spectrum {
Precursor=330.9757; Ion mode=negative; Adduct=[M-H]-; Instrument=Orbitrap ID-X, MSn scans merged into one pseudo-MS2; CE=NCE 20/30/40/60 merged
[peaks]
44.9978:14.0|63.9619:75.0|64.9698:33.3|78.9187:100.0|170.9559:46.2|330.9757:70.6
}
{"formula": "C11H13BrN2O3S", "groups": "amide, sulfone, pyridine, aryl bromide", "smiles": "O=C(CC1CCS(=O)(=O)C1)Nc1ccc(Br)cn1"}
